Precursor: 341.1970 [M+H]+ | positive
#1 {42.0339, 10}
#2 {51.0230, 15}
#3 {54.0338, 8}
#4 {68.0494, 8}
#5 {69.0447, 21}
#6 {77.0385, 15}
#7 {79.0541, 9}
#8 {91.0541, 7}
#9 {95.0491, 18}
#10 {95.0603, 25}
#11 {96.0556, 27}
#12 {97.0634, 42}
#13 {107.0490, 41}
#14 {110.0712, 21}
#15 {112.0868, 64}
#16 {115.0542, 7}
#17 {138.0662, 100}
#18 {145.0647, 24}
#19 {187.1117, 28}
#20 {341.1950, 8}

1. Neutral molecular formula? C19H24N4O2
2. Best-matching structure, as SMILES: n1(C)nc(C)cc1NC(=O)NC1CC2(CCCC2)Oc2ccccc21
3. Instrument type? Orbitrap ID-X, MSn scans merged into one pseudo-MS2
4. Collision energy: stepped or merged NCE 20/30/40/60
